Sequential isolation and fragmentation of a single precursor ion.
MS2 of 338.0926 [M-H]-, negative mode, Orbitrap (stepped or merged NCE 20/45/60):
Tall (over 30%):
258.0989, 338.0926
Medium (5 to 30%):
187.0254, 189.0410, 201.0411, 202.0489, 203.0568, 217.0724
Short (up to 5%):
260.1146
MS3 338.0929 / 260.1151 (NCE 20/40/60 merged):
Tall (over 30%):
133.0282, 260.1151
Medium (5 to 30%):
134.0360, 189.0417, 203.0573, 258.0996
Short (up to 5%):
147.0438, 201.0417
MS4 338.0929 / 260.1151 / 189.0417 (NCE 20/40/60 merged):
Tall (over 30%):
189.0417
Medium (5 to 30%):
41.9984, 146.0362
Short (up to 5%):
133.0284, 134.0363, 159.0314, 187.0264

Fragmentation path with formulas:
C13H16N5O4S-, minus CH2O2S gives C12H14N5O2-, minus C4H9N gives C8H5N4O2-
1. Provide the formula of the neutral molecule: C13H17N5O4S
2. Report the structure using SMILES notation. CC1CN(C(=O)c2cnc3[nH]c(=O)[nH]c3c2)CCN1S(C)(=O)=O
